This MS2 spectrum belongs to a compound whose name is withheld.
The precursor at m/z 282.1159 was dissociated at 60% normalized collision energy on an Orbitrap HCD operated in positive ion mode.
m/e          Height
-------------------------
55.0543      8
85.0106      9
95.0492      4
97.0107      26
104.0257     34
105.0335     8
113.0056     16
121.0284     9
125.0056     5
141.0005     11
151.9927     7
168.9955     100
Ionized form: [M+H]+. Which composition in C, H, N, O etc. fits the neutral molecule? C14H19NO3S. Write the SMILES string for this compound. CC(C)S(=O)(=O)c1ccccc1C(=O)NC1CCC1.
